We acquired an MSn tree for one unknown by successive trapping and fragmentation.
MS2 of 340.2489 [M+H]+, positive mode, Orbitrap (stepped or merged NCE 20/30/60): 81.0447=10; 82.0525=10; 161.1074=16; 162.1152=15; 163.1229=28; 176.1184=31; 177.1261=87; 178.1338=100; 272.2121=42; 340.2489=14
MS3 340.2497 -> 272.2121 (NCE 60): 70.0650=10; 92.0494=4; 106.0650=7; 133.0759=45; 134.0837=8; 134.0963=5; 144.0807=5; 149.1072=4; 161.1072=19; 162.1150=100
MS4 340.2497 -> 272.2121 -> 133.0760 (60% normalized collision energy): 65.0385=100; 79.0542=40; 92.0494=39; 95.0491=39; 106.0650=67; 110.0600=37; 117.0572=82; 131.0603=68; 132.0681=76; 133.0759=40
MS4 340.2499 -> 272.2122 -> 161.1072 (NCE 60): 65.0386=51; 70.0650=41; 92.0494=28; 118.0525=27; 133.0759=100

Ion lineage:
C20H30N5+ -(C3H4N2)-> C17H26N3+ -(C9H17N)-> C8H9N2+
C20H30N5+ -(C3H4N2)-> C17H26N3+ -(C7H13N)-> C10H13N2+
Formula	C20H29N5
Smiles	c1cc(CNC(c2ncc[nH]2)C2CCCCC2)cc(N2CCCC2)n1
